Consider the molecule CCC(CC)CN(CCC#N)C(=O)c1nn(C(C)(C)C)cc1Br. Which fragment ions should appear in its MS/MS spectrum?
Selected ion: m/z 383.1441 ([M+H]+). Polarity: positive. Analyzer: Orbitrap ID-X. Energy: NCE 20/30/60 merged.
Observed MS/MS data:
-----
[41.0386,3]
[43.0542,3]
[44.0495,2]
[57.0698,20]
[66.0099,6]
[71.0603,3]
[85.1010,5]
[114.1277,4]
[155.1542,47]
[172.9346,100]
[189.9610,10]
[196.0428,3]
[228.9974,6]
[238.0536,5]
[242.9878,41]
[327.0820,66]
[383.1448,5]
-----
